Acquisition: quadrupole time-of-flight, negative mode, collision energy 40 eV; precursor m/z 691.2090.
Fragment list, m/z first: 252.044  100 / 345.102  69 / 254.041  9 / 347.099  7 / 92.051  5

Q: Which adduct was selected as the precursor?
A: [2M-H]-
Q: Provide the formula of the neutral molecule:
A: C18H19ClN2O3
Q: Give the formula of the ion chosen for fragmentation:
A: C36H37Cl2N4O6-
Q: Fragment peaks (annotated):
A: 252.044 C12H11ClNO3-; 92.051 C6H6N-
Q: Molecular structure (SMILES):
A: O=C(c1cc(O)ccc1Cl)N1CCC(O)(Cc2ccncc2)CC1
